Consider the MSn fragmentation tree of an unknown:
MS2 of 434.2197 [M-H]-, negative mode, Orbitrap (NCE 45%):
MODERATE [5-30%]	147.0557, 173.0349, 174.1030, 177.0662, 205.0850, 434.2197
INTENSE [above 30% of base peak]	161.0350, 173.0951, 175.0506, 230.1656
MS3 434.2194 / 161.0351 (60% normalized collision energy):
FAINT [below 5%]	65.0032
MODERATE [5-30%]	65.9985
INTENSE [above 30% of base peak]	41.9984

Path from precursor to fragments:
C24H28N5O3-, minus C16H23N3O gives C8H5N2O2-
Formula	C24H29N5O3
Smiles	Cc1nn(C(C)(C)C)c2nc(C(C)C)cc(C(=O)Nc3ccc4c(c3)OCC(=O)N4C)c12
